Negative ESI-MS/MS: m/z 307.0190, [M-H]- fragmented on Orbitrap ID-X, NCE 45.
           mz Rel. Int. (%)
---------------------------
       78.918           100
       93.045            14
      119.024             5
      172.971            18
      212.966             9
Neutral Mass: 308.0273
Formula: C12H13BrN4O
Fragments: 212.966 C7H6BrN2O-, 172.971 C5H6BrN2-, 119.024 C6H3N2O-, 93.045 C5H5N2-, 78.918 Br-
Smiles: Cc1nn(CC(=O)Nc2cccnc2)c(C)c1Br
